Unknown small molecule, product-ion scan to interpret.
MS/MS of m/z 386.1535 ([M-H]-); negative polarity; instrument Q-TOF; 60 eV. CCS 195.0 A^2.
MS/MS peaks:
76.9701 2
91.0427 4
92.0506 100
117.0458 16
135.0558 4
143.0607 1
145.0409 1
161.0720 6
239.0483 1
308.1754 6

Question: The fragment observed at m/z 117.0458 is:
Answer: C7H5N2-
Question: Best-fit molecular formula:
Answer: C20H25N3O3S
Question: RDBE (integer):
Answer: 10
Question: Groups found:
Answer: amide, tertiary amine, aniline nitrogen, sulfonamide, benzene ring, piperidine
Question: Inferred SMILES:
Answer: S(C)(=O)(=O)Nc1ccccc1C(=O)NC1CCN(Cc2ccccc2)CC1
